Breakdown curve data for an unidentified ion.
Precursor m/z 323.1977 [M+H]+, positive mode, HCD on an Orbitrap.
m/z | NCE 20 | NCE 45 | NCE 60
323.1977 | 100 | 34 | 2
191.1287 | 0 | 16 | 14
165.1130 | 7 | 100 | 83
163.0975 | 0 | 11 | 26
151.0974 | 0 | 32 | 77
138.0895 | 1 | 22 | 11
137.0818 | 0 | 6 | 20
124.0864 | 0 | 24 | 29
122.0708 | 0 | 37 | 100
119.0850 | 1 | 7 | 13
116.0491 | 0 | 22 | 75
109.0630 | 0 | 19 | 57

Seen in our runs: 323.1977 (C18H23N6+) tops the low-energy scan, 122.0708 (C6H8N3+) tops the high-energy scan.
Fragments	191.1287 C10H15N4+; 165.1130 C8H13N4+; 163.0975 C8H11N4+; 151.0974 C7H11N4+; 138.0895 C6H10N4+; 137.0818 C6H9N4+; 124.0864 C6H10N3+; 122.0708 C6H8N3+
Formula	C18H22N6
Smiles	CN(C)c1ccc(N2CCN(Cc3ccc(C#N)cc3)CC2)nn1
